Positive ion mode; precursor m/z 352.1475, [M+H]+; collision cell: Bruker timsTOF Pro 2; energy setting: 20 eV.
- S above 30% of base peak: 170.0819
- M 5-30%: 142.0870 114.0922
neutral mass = 351.1406
candidate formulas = C14H20F3N3O4 (-1.0 ppm), C8H21F3N7O3P (+1.9 ppm), C21H22NO2P (+4.0 ppm); 64 CHNOPSFCl formulas within 10 ppm
formula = C14H20F3N3O4
rdbe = 5
smiles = FC(F)(F)CN1CCN(C(=O)CN2CCCCC(O)C2=O)CC1=O
